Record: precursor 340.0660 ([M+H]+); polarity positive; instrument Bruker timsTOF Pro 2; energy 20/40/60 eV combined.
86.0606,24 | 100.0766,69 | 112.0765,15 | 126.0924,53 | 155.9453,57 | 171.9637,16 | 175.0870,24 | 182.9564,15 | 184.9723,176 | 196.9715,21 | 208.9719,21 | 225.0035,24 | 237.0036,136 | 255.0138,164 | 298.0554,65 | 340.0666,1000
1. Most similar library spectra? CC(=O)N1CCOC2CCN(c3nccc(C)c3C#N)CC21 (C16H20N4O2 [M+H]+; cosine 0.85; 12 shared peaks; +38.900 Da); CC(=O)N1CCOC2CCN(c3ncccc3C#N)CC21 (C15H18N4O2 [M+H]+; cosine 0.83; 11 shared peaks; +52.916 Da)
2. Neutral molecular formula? C14H18BrN3O2
3. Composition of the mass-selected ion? C14H19BrN3O2+
4. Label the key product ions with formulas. 298.0554 C12H17BrN3O+; 255.0138 C10H12BrN2O+; 237.0036 C10H10BrN2+; 184.9723 C6H6BrN2+; 100.0766 C5H10NO+
5. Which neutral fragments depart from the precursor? C2H2O (ketene) to 298.0554
6. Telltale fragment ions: 100.0766 = methylene-morpholinium
7. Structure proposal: CC(=O)N1CCOC2CCN(c3ncccc3Br)CC21
